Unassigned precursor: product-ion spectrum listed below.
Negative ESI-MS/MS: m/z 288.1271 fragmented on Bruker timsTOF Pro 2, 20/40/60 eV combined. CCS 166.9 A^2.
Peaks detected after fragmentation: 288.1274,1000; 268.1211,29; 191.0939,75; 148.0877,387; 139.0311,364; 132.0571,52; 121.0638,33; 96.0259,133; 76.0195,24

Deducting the [M-H]- adduct from the precursor gives 288.1271 + 1.0073 = 289.1344 Da.
Mass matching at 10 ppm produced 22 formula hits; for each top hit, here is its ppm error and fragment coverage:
C16H20ClN3 -0.7 ppm, 78%
C14H16FN5O +1.7 ppm, 100%
C11H17F2N5O2 -2.3 ppm, 67%
C17H15N5 +5.6 ppm, 78%
C14H19N5S -6.0 ppm, 78%
Annotation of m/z 96.0259 as C5H3FN- requires C14H16FN5O; C17H15N5 cannot supply it.
On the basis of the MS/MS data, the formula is C14H16FN5O (+1.7 ppm; 9 rings and double bonds).
Assign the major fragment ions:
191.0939 C9H11N4O-, loss of C5H4FN
148.0877 C8H10N3-, loss of C6H5FN2O
139.0311 C6H4FN2O-, loss of C8H11N3
132.0571 C7H6N3-, loss of C7H9FN2O
96.0259 C5H3FN-, loss of C9H12N4O
Substructure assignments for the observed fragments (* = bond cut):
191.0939 *C(=O)N1CCCCC1c1n[nH]c(C)n1
148.0877 *CCCCC(*)c1n[nH]c(C)n1
139.0311 *N(*)C(=O)c1cncc(F)c1
96.0259 *c1cncc(F)c1
The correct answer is 3-fluoro-5-[2-(5-methyl-1H-1,2,4-triazol-3-yl)piperidine-1-carbonyl]pyridine, C14H16FN5O, SMILES Cc1nc(C2CCCCN2C(=O)c2cncc(F)c2)n[nH]1.
